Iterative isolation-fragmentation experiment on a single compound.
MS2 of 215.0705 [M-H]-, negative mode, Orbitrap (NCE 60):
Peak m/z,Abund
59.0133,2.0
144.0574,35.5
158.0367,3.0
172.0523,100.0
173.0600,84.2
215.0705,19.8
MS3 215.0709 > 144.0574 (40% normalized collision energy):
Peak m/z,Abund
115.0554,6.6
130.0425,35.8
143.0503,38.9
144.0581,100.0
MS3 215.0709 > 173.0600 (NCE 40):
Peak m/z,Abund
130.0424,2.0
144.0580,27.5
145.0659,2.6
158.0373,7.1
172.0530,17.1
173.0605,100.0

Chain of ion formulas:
C13H11O3- -(C3H3O2)-> C10H8O-
C13H11O3- -(C2H2O)-> C11H9O2-
{"formula": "C13H12O3", "np_class": "Polyketides; Naphthalenes; Naphthalenes and derivatives", "smiles": "CC(=O)c1c(C)cc2cccc(O)c2c1O", "name": "Nepodin", "reported_from": "Rumex japonicus, Stypandra glauca, Rumex nepalensis, Dianella revoluta, among others"}
